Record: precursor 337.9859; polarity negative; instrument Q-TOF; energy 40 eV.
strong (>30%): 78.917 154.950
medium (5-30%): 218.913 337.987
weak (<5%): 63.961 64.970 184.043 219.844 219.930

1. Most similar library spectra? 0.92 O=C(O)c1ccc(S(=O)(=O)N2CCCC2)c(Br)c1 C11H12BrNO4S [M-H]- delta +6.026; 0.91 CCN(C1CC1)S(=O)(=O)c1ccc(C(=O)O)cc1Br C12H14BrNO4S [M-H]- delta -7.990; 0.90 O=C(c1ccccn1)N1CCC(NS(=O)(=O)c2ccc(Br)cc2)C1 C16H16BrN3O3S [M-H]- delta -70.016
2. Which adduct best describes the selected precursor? [M-H]-
3. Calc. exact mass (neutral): 338.9929
4. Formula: C14H14BrNO2S
5. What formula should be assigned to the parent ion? C14H13BrNO2S-
6. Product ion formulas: 218.913 C6H4BrO2S-; 154.950 C6H4Br-; 78.917 Br-; 64.970 HO2S-
7. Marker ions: 78.917 = bromide
8. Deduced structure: Cc1ccc(CNS(=O)(=O)c2ccc(Br)cc2)cc1
